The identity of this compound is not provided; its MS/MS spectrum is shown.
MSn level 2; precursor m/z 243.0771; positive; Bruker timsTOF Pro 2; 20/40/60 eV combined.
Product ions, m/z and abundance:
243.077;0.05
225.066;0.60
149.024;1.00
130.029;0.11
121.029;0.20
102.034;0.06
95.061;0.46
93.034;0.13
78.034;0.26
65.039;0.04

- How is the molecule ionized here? [M+H]+
- Characteristic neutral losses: H2O (water) to 225.066
- What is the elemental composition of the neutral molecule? C13H10N2O3
- functional_groups: carboxylic acid; amide; benzene ring; pyridine
- Inferred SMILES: O=C(O)c1ccccc1C(=O)Nc1ccccn1
